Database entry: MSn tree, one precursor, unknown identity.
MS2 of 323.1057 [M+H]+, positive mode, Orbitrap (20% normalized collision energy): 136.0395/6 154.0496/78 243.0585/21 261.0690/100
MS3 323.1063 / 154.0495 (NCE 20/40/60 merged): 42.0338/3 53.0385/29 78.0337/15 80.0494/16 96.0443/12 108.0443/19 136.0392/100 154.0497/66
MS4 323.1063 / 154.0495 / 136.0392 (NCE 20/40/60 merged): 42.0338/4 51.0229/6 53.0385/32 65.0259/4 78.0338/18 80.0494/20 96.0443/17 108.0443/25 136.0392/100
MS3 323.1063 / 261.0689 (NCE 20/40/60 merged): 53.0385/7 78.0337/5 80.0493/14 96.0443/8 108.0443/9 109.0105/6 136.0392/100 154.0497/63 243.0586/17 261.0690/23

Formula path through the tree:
C15H19N2O4S+, minus C2H6O2 gives C13H13N2O2S+
Molecular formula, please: C15H18N2O4S
Any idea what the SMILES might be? Cn1cccc(C(=O)NCC(OCCO)c2cccs2)c1=O
